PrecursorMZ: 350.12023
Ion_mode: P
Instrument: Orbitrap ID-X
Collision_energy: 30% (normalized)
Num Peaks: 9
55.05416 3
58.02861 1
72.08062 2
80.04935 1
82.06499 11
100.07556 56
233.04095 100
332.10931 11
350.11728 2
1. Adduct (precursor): [M+H]+
2. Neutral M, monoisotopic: 349.1126
3. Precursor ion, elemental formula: C18H18F2NO4+
4. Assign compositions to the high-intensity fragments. 332.10931 C18H16F2NO3+; 233.04095 C13H7F2O2+; 100.07556 C5H10NO+; 82.06499 C5H8N+
5. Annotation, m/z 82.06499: C5H8N+
6. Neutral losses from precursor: H2O (water) to 332.10931
7. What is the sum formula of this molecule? C18H17F2NO4
8. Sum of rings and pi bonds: 10
9. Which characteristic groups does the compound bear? amide; alcohol; benzene ring; pyrrolidine; aryl fluoride
10. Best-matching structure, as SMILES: C1(CO)CC(O)CN1C(=O)c1cc(F)c(Oc2ccccc2)c(F)c1
